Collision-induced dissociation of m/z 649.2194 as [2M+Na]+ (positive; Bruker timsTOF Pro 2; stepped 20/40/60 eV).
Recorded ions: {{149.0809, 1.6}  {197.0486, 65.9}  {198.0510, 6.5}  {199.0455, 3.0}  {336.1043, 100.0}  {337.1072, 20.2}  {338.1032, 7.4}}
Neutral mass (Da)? 313.1148
Which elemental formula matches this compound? C15H20FNO3S
